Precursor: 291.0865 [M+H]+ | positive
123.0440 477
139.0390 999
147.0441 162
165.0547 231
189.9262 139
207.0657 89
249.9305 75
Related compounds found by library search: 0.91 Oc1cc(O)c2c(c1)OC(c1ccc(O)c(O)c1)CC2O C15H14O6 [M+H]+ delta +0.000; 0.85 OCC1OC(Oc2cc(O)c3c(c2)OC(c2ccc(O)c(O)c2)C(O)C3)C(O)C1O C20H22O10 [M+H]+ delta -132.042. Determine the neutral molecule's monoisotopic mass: 290.0790. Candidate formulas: C15H14O6 (+0.6 ppm), C8H20ClFN4S2 (-3.3 ppm), C8H11F5N4O2 (-3.4 ppm); 26 CHNOPSFCl formulas within 5 ppm. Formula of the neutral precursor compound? C15H14O6. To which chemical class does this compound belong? Flavonoids / Flavans. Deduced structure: Oc1cc(O)c2c(c1)OC(c1ccc(O)c(O)c1)C(O)C2. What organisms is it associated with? Camellia sinensis, Vitis vinifera and 508 more. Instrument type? Orbitrap ID-X. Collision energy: NCE 20%.
